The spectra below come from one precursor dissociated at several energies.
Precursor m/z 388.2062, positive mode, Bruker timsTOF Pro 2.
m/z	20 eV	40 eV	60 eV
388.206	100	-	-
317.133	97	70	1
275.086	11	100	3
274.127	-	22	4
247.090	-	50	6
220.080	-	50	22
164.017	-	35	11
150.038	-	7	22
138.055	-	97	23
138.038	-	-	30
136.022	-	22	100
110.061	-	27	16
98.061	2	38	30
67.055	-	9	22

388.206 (C21H30N3O2S+) dominates at low energy and 136.022 (C7H6NS+) at high energy.
- Note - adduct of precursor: [M+H]+
- Which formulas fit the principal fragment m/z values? 317.133 C17H21N2O2S+; 275.086 C14H15N2O2S+; 274.127 C16H20NOS+; 247.090 C13H15N2OS+; 220.080 C12H14NOS+; 164.017 C8H6NOS+; 150.038 C8H8NS+; 138.055 C7H8NO2+
- Candidate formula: C21H29N3O2S
- Give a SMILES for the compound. CC1CCN(C(=O)C2CCN(C(=O)N3CCCC3)CC2)c2ccccc2S1
- Compound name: 2-methyl-5-[1-(pyrrolidine-1-carbonyl)piperidine-4-carbonyl]-2,3,4,5-tetrahydro-1,5-benzothiazepine
